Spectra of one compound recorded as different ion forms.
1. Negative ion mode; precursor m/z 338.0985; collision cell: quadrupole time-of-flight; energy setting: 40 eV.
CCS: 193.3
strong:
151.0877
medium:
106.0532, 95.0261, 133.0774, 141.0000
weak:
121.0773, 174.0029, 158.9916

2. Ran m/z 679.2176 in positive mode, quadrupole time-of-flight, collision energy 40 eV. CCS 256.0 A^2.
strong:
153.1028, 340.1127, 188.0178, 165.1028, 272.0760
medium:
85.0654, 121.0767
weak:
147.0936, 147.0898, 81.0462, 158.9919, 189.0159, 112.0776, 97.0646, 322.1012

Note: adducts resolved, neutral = 339.1058 from 338.0985 as [M-H]-; 339.1052 from 679.2176 as [2M+H]+.
{"formula": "C15H18FN3O3S", "fragments": "from the [2M+H]+ precursor, 340.1127 C15H19FN3O3S+, 188.0178 C7H7FNO2S+, 165.1028 C9H13N2O+, 153.1028 C8H13N2O+, 85.0654 C5H9O+", "smiles": "N(CC1CCCOC1c1cn[nH]c1)S(=O)(=O)c1ccccc1F"}
